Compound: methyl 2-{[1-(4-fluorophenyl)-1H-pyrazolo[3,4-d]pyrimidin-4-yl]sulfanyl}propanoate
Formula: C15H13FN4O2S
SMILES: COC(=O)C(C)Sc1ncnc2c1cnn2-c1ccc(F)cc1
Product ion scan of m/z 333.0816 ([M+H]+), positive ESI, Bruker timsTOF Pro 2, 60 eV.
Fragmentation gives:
mz | rel_int | Annotation
---: | ---: | ---:
95.030 | 22 | C6H4F+
107.030 | 19 | 
121.032 | 7 | C4H9O2S+
132.025 | 15 | 
134.041 | 68 | 
146.040 | 7 | 
159.036 | 81 | 
161.052 | 16 | 
186.047 | 100 | 
188.063 | 15 | 
193.023 | 7 | 
203.008 | 45 | 
213.059 | 19 | C11H6FN4+
218.019 | 8 | 
220.034 | 13 | 
239.074 | 7 | 
245.030 | 15 | C11H6FN4S+
246.051 | 9 | 
247.046 | 13 | C11H8FN4S+
273.061 | 8 | C13H10FN4S+
